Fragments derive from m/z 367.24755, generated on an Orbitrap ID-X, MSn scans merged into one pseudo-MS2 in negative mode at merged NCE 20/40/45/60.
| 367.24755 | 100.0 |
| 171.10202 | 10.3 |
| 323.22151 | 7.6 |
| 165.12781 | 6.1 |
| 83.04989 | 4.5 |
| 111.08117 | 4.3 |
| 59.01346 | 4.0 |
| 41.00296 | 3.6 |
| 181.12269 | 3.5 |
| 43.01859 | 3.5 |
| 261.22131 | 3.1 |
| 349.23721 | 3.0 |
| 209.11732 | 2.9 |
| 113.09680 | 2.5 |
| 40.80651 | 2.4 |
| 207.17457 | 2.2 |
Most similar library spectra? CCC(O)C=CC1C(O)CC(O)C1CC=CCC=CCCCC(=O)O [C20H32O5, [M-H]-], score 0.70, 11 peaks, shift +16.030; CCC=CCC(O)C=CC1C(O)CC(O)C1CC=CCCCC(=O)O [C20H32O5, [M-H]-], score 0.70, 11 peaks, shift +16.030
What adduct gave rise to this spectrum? [M-H]-
Formula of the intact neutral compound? C21H36O5
Proposed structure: C(=O)(O)CCCC=CCC1C(O)CC(O)C1C=CC(C)(O)CCCCC
Exam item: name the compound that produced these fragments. Carboprost
